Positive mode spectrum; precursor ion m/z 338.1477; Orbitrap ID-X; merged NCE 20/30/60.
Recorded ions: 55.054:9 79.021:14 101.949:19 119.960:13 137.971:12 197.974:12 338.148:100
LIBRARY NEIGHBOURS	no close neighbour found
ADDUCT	[M+Na]+
NEUTRAL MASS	315.1583
FORMULA	C17H21N3O3
SMILES	CN1CC(=O)N(CCCC(=O)N2c3ccccc3CC2C)C1=O
